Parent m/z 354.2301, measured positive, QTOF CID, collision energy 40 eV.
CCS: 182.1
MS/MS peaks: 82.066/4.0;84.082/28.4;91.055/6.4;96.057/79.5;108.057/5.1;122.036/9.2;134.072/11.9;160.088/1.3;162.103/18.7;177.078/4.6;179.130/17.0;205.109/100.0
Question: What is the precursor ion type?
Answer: [M+H]+
Question: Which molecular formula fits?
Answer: C20H27N5O
Question: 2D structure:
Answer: CC(CCc1ccccc1)NC(=O)N1CCC(Nc2cccnn2)CC1
